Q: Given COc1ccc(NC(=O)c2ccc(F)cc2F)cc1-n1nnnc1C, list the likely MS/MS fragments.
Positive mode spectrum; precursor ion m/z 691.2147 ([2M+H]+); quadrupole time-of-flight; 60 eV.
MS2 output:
strong (>30%): 141.0147 [C7H3F2O+] 300.0947
medium (5-30%): 148.0639 161.0717 179.0818 346.1114 [C16H14F2N5O2+]
weak (<5%): 131.0606 164.0583
CCS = 265.0
